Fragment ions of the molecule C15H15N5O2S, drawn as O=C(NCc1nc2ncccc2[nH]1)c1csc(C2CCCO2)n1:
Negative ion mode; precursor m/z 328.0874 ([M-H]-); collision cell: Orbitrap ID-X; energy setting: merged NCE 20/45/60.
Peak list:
  peak_mz    I(rel)     label
-----------------------------
  41.9981       256      CNO-
  56.9799        73
 118.0405       165   C6H4N3-
 130.0326        24
 145.0513        96   C7H5N4-
 154.0326        36  C7H8NOS-
 173.0462       249  C8H5N4O-
 197.0455        40
 198.0539        23
 328.0868      1000 C15H14N5O2S-
